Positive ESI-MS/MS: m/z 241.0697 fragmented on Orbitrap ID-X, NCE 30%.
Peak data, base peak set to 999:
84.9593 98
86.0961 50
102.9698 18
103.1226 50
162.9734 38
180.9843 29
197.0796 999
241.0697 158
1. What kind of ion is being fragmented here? [M+Na]+
2. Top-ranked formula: C10H10N4O2
3. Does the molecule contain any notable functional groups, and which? carboxylic acid; pyrazole; pyrimidine
4. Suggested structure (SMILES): n1c(-c2ncc(C)c(C(=O)O)n2)ccn1C
